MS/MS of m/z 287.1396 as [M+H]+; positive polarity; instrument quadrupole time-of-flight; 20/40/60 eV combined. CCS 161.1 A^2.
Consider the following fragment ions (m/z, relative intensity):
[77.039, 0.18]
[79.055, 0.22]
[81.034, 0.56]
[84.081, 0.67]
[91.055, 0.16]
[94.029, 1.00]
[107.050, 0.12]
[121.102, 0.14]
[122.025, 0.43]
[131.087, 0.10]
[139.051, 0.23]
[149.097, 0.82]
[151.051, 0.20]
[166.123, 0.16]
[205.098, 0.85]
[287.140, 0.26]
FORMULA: C16H18N2O3
SMILES: O=C(c1ncccc1O)N1CCCCCC1c1ccco1
